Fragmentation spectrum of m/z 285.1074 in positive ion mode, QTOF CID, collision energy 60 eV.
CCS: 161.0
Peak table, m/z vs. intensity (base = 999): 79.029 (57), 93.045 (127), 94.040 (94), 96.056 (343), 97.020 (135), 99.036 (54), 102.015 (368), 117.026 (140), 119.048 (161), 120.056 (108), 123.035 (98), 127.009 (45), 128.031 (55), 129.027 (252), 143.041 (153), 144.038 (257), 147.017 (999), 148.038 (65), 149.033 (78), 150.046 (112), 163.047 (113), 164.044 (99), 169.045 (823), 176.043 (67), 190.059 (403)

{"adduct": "[M+H]+", "neutral_mass": "284.0997", "formula": "C11H11F3N6", "smiles": "Cc1nnc2n1CCN(c1nccc(C(F)(F)F)n1)C2"}
